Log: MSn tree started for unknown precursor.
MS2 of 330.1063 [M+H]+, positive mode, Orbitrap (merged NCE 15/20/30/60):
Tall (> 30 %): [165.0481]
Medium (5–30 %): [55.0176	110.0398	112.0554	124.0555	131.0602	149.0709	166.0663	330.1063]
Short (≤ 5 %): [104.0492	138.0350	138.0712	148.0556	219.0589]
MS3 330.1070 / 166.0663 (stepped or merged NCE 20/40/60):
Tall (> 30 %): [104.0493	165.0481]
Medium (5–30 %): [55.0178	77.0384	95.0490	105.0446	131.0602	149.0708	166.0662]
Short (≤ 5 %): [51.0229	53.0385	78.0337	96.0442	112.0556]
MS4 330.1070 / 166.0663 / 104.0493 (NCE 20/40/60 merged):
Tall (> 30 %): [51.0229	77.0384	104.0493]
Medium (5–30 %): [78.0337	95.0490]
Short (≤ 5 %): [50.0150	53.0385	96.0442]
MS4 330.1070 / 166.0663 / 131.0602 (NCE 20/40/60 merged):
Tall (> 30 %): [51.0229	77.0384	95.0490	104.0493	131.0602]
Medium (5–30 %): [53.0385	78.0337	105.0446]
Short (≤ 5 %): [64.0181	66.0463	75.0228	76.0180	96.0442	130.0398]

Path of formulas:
C17H17FN3OS+, minus C8H8N2S gives C9H9FNO+, minus C2H3FO gives C7H6N+
Question: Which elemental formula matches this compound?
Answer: C17H16FN3OS
Question: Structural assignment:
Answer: Cc1cc(C)c(C#N)c(SCCC(=O)Nc2ccc(F)cc2)n1
